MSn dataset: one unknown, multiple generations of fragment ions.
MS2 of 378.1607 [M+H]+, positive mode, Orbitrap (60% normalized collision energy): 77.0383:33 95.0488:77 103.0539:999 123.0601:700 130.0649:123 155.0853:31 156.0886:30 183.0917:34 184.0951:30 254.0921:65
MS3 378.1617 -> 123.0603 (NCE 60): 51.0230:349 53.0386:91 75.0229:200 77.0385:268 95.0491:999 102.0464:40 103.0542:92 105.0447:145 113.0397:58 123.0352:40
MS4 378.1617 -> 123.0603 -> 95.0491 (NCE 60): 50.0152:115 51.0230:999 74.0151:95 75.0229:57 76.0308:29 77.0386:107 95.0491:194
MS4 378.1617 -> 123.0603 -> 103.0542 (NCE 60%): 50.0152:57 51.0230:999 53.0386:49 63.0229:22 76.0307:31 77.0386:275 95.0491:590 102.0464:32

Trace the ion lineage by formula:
C22H21FN3O2+ -(C14H13N3O2)-> C8H8F+ -(FH)-> C8H7+
- Which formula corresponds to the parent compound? C22H20FN3O2
- Proposed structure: Cc1[nH]c2ccccc2c1C1=C(NCCc2ccc(F)cc2)C(=O)N(C)C1=O
- Annotated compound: IM-12
